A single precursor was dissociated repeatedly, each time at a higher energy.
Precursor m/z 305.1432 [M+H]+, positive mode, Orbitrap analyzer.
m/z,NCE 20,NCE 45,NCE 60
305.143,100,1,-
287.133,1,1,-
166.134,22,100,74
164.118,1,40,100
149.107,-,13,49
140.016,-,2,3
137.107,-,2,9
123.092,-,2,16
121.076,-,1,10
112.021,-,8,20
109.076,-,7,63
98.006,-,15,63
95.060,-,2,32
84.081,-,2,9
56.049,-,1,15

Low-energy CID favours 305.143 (C15H21N4OS+), whereas high-energy CID favours 164.118 (C9H14N3+).
fragments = 166.134 C9H16N3+; 164.118 C9H14N3+; 149.107 C9H13N2+; 123.092 C7H11N2+; 112.021 C5H6NS+; 109.076 C6H9N2+; 98.006 C4H4NS+; 95.060 C5H7N2+
formula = C15H20N4OS
smiles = Cc1cc(C2CCN(C(=O)CCc3cncs3)CC2)n[nH]1
